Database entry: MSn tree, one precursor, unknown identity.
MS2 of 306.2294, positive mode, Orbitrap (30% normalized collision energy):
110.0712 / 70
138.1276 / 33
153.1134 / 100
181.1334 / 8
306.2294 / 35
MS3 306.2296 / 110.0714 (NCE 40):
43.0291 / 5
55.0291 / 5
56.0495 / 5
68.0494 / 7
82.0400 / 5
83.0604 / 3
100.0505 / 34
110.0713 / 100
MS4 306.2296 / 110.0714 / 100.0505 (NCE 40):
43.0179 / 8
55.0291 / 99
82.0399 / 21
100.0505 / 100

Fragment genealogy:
C16H28N5O+, minus C11H20N2O gives C5H8N3+
Question: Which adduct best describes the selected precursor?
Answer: [M+H]+
Question: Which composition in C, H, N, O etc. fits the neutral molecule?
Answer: C16H27N5O
Question: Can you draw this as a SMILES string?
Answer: C1CCn2c1nnc2CN(C)C(=O)NC1CCCCCCC1
